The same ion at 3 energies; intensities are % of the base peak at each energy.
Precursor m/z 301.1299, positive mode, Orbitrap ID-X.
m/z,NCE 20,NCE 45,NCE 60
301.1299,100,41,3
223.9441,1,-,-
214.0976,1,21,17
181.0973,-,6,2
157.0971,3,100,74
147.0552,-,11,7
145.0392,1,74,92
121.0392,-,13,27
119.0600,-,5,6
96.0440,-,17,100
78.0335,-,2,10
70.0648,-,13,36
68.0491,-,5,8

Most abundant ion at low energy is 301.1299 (C15H17N4O3+); at high energy it is 96.0440 (C5H6NO+).
Adduct: [M+H]+
Fragments: 214.0976 C12H12N3O+, 157.0971 C7H13N2O2+, 147.0552 C8H7N2O+, 145.0392 C8H5N2O+, 121.0392 C6H5N2O+, 96.0440 C5H6NO+, 70.0648 C4H8N+
Formula: C15H16N4O3
Smiles: c1(=O)cc(N2CCC(N3CCOC3=O)C2)nc2ccccn12
